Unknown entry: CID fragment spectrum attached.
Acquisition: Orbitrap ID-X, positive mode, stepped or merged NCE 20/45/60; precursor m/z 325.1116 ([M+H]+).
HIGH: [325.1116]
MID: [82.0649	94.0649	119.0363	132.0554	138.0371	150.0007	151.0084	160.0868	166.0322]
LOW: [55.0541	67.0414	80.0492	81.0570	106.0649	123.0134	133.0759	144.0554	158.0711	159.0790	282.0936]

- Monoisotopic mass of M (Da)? 324.1045
- For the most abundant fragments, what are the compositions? 166.0322 C8H8NOS+; 160.0868 C9H10N3+; 151.0084 C7H5NOS+
- Molecular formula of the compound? C17H16N4OS
- Rings/DBs: 12
- What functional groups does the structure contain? amide, thioether, benzene ring, imidazole
- Tentative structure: CSc1ccccc1NC(=O)c1ccc2nc(C3CC3)cn2n1
